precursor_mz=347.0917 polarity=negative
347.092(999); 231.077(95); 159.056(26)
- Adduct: [M-H]-
- Which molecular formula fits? C16H17ClN4O3
- Top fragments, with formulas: 231.077 C12H11N2O3-
- Which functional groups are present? amide; methoxy; benzene ring; pyrazole; aryl chloride
- Inferred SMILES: COCC(=O)N1CCc2cc(NC(=O)Cn3cc(Cl)cn3)ccc21
- Which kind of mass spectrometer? Orbitrap ID-X
- Energy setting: NCE 20%
